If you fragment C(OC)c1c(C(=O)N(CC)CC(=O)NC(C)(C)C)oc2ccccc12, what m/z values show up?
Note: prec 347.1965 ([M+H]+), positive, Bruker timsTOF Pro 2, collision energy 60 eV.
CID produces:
159.045 <100.0> 103.055 <73.6> 131.050 <64.1> 174.058 <18.3> 77.038 <16.3> 91.055 <14.1> 146.060 <13.8> 168.044 <12.4> 186.056 <9.9> 115.054 <6.0> 158.060 <4.6> 119.052 <3.6> 147.041 <3.3> 161.057 <3.2> 161.061 <3.2> 117.071 <3.0> 89.040 <2.9> 105.071 <2.8> 106.074 <2.7> 189.056 <2.6>
Collision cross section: 182.1
